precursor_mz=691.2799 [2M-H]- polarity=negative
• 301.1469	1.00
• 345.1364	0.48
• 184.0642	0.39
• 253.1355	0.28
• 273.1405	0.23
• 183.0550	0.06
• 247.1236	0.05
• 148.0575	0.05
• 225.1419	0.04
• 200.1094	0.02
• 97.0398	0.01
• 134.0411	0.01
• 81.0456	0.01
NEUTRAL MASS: 346.1441
FORMULA: C17H19FN4O3
RDBE: 10
SMILES: O=C(Cn1cc(C(=O)O)nn1)NC(c1ccccc1F)C1CCCC1
INSTRUMENT: Bruker timsTOF Pro 2
COLLISION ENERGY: 20/40/60 eV combined
CCS: 251.7
